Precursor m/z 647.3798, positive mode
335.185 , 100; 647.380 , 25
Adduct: [2M+Na]+
Assigned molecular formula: C18H24N4O
Which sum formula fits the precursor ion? C36H48N8NaO2+
Instrument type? Bruker timsTOF Pro 2
Which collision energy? 20 eV
Collision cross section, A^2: 263.5
